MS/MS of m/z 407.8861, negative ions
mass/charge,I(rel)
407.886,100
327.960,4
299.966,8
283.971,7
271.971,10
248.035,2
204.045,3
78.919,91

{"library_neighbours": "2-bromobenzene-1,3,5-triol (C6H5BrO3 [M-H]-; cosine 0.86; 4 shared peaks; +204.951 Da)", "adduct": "[M-H]-", "neutral_mass": "408.8949", "formula": "C15H9Br2NO3", "diagnostic_ions": "78.919 = bromide", "name": "LC3-mHTT-IN-AN1", "smiles": "c1(O)cc(C=C2C(=O)Nc3ccc(Br)cc32)cc(Br)c1O", "instrument": "Orbitrap ID-X, MSn scans merged into one pseudo-MS2", "collision_energy": "merged NCE 20/40/45/60"}
